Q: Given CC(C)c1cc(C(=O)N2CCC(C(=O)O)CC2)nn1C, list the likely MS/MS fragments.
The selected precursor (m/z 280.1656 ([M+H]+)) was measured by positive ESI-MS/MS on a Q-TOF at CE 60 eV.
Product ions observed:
faint: 82.065. moderate: 80.050 81.045 93.045 107.062. intense: 108.069 136.064 151.088.
Ion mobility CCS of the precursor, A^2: 167.7
